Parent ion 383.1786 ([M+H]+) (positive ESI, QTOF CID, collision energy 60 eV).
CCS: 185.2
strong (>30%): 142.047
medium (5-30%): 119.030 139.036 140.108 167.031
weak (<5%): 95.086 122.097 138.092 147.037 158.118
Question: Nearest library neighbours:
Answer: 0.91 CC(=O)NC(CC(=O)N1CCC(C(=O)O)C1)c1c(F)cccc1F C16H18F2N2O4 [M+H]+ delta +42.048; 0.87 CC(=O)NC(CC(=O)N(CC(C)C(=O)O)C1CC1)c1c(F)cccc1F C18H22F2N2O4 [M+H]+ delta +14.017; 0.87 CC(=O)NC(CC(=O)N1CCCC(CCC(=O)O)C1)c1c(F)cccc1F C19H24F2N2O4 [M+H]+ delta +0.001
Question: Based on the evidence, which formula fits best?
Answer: C19H24F2N2O4
Question: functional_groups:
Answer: carboxylic acid; amide; benzene ring; piperidine; aryl fluoride
Question: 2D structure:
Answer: CC(=O)NC(CC(=O)N1CCCCC1CCC(=O)O)c1c(F)cccc1F
